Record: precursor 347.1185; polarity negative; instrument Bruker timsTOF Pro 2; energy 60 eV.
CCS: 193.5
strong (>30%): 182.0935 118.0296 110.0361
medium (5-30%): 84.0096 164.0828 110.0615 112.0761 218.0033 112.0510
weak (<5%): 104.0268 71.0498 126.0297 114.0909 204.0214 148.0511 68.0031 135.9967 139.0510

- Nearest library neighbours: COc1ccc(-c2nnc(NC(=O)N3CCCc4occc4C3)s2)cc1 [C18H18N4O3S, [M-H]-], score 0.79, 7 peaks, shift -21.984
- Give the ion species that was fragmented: [M-H]-
- Neutral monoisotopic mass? 348.1256
- Molecular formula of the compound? C16H20N4O3S
- Assign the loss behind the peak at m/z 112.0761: C10H9N3O2S
- How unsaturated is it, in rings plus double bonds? 9
- Which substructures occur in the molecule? alcohol, methoxy, urea, benzene ring, pyrrolidine
- Proposed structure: COc1ccc(-c2nnc(NC(=O)N3CC(O)C(C)(C)C3)s2)cc1
